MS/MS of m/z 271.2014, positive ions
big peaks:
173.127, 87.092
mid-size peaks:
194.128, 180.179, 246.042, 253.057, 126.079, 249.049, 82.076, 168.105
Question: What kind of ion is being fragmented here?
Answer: [M+H]+
Question: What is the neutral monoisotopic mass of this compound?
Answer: 270.1943
Question: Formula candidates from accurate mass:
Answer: C14H26N2O3 (-0.8 ppm), C7H23FN8O2 (+4.9 ppm), C10H22N8O (+9.1 ppm), C12H23FN6 (-10.0 ppm); 5 CHNOPSFCl formulas within 10 ppm
Question: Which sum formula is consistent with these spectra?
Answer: C14H26N2O3
Question: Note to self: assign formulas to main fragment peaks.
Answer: 173.127 C8H17N2O2+, 126.079 C6H10N2O+, 87.092 C4H11N2+, 82.076 C6H10+
Question: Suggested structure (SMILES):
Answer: COCCC(=O)N1CCN(C(=O)C(C)C(C)C)CC1
Question: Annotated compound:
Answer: 1-[4-(3-methoxypropanoyl)piperazin-1-yl]-2,3-dimethylbutan-1-one
Question: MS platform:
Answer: Bruker timsTOF Pro 2
Question: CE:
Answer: stepped 20/40/60 eV
Question: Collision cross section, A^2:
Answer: 163.0
